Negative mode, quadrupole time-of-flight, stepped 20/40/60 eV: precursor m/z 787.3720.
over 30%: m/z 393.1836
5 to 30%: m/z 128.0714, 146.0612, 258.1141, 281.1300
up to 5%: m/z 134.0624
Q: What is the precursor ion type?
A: [2M-H]-
Q: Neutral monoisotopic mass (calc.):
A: 394.1893
Q: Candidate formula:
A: C23H26N2O4
Q: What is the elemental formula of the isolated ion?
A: C46H51N4O8-
Q: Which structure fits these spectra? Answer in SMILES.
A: Cc1ccc(C(=O)NC(CC(=O)NC2(CC(=O)O)CCC2)c2ccccc2)cc1
